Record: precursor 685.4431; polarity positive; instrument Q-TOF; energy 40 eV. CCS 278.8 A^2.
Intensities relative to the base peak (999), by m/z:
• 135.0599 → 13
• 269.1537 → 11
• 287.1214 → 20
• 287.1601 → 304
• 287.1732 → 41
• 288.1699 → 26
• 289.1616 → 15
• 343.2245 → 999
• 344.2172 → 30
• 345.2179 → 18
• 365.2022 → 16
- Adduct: [2M+H]+
- MolecularFormula: C18H26N6O
- SMILES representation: CC(C)(C)n1nc(C(=O)Nc2nnc(C3CCCC3)[nH]2)cc1C1CC1
